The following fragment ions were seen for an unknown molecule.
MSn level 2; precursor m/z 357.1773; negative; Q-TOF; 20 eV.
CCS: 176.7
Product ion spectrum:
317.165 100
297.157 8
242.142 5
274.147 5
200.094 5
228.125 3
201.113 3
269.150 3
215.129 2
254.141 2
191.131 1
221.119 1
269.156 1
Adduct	[M-H]-
Formula	C14H21F3N8
Smiles	c1(C2CCCCN2Cc2nnnn2CC(F)(F)F)n[nH]c(C(C)C)n1
